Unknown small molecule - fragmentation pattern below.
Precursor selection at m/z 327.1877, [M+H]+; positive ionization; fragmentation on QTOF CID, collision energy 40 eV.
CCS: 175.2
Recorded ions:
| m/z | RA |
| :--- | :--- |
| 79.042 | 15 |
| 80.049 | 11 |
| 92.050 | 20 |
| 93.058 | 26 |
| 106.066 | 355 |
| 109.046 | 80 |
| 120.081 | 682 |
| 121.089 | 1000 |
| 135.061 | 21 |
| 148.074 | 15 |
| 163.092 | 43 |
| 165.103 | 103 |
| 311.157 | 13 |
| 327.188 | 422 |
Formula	C20H23FN2O
Smiles	CC(C)(C(=O)NCC1(Cc2ccc(F)cc2)CC1)c1cccnc1
